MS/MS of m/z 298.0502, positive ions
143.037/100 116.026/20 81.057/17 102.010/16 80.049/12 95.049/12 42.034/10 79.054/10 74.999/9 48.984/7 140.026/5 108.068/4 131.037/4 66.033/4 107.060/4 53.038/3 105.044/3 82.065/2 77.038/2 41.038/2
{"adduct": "[M+H]+", "neutral_mass": "297.0436", "formula": "C13H13Cl2N3O", "groups": "amide; benzene ring; pyrazole; aryl chloride", "smiles": "Cc1nn(CC(=O)Nc2ccccc2Cl)c(C)c1Cl", "instrument": "Orbitrap ID-X", "collision_energy": "NCE 60%"}
